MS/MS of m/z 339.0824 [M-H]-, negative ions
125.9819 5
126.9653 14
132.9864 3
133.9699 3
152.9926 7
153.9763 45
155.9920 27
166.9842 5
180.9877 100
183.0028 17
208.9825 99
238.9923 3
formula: C15H17FN2O4S
name: N-(6-fluoro-4-methoxy-1,3-benzothiazol-2-yl)-2-[(oxolan-3-yl)methoxy]acetamide
smiles: COc1cc(F)cc2sc(NC(=O)COCC3CCOC3)nc12
instrument: Bruker timsTOF Pro 2
collision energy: 60 eV
ccs: 180.6
